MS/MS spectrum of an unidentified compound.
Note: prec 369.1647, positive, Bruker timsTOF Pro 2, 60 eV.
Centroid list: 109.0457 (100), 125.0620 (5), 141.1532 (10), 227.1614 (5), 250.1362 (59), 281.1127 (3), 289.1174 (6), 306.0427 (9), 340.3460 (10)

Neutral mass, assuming [M+H]+: 369.1647 - 1.0073 = 368.1574 Da.
Taking C18H25FN2O3S from the 82 candidates at 10 ppm (+1.2 ppm error, RDBE 7).
Assign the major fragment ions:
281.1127 C14H18FN2OS+, loss of C4H8O2
109.0457 C7H6F+, loss of C11H20N2O3S; fluorobenzyl
Give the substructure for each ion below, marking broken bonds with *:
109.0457 *Cc1cc(F)ccc1*
Output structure C1Cc2cc(F)ccc2C1NC(=O)C1CCCN1S(=O)(=O)CCCC, formula C18H25FN2O3S.
